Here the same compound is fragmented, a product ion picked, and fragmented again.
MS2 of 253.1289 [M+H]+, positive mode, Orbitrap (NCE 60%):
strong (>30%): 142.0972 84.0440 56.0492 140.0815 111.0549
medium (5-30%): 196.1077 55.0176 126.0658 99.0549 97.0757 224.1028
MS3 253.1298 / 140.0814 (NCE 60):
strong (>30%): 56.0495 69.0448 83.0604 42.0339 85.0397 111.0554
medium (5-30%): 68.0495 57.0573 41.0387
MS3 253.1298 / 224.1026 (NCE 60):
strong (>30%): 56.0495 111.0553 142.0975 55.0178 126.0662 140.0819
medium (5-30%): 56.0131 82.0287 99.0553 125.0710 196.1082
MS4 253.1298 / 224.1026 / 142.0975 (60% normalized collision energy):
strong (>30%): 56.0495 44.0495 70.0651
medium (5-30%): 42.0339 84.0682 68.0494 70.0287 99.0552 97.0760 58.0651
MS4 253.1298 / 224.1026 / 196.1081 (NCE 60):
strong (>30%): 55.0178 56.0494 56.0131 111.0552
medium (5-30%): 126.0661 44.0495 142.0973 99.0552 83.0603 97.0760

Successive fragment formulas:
C11H17N4O3+, minus C5H7NO2 gives C6H10N3O+
C11H17N4O3+, minus CH3N gives C10H14N3O3+, minus C4H2O2 gives C6H12N3O+
C11H17N4O3+, minus CH3N gives C10H14N3O3+, minus CO gives C9H14N3O2+
{"formula": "C11H16N4O3", "smiles": "O=C1CC(C(=O)N2CCN3C(=O)NCC3C2)CN1"}
